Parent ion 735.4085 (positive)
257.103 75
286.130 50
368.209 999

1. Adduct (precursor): [2M+H]+
2. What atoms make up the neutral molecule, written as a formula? C20H25N5O2
3. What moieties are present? amide, lactam, benzene ring
4. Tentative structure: O=C(Nc1ccc(-c2nncn2C)cc1)C1CC(=O)N(C2CCCCC2)C1
5. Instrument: Bruker timsTOF Pro 2
6. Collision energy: stepped 20/40/60 eV
7. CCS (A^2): 267.4
